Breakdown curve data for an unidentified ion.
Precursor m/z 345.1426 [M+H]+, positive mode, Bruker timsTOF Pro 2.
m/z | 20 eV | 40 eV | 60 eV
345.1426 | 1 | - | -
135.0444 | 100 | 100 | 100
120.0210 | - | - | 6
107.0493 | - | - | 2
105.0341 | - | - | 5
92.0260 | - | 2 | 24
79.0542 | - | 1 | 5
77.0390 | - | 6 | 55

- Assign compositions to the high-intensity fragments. 135.0444 C8H7O2+, 92.0260 C6H4O+, 77.0390 C6H5+
- Proposed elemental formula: C16H19F3N2O3
- Enter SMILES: O=C(C)NC1CCC(C(F)(F)F)N(C(=O)c2ccccc2OC)C1
- Common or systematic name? N-[1-(2-methoxybenzoyl)-6-(trifluoromethyl)piperidin-3-yl]acetamide
